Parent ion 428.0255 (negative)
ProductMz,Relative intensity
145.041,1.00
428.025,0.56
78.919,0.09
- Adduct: [M-H]-
- Give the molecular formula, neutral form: C19H16BrN3O4
- Structural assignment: O=C(CCn1ncc(=O)c2ccccc21)Nc1cc2c(cc1Br)OCCO2
- Instrument: Bruker timsTOF Pro 2
- CE: 20 eV
- Collision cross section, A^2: 192.4
